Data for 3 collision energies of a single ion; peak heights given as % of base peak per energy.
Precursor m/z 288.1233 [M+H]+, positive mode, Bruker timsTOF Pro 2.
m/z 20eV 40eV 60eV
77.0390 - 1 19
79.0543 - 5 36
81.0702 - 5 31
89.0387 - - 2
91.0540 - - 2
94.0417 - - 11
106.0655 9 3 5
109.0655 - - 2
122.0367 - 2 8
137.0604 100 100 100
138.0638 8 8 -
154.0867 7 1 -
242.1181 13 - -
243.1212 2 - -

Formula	C16H17NO4
Smiles	CCc1oc(C(=O)NC(C(=O)O)c2ccccc2)cc1C
